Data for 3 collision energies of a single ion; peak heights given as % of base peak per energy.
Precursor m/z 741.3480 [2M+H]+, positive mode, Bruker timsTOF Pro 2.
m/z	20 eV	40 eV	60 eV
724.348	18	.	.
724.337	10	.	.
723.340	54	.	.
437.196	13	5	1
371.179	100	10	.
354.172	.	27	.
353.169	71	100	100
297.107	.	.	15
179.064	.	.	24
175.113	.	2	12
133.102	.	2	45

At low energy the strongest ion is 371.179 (C21H27N2O2S+), but at high energy 353.169 (C21H25N2OS+) outgrows it.
Q: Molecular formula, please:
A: C21H26N2O2S
Q: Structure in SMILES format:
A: N#Cc1c(NC(=O)CC23CC4CC(CC(O)(C4)C2)C3)sc2c1CCCC2
Q: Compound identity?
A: N-(3-cyano-4,5,6,7-tetrahydro-1-benzothiophen-2-yl)-2-(3-hydroxyadamantan-1-yl)acetamide
